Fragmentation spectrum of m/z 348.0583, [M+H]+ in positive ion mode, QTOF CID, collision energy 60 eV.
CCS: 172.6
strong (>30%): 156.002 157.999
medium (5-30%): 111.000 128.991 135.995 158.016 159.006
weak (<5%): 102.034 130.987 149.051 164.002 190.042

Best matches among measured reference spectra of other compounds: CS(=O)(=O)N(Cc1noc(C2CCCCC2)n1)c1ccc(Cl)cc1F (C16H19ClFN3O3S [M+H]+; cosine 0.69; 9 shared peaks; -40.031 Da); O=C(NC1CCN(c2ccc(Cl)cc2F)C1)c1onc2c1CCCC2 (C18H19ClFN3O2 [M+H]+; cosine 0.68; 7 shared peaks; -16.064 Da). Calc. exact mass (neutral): 347.0507. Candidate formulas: C13H15ClFN3O3S (+1.0 ppm), C8H18ClN5O4S2 (+6.2 ppm), C14H5F4N7 (-9.3 ppm); 108 CHNOPSFCl formulas within 10 ppm. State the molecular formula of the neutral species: C13H15ClFN3O3S. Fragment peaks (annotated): 158.016 C7H6ClFN+; 156.002 C7H4ClFN+; 135.995 C7H3ClN+; 128.991 C6H3ClF+; 111.000 C6H4Cl+. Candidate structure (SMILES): CCCc1nc(CN(c2ccc(Cl)cc2F)S(C)(=O)=O)no1.
